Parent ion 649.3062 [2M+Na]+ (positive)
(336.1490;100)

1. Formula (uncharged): C18H20FN3O
2. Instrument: Bruker timsTOF Pro 2
3. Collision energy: 20/40/60 eV combined
4. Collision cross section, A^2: 253.9
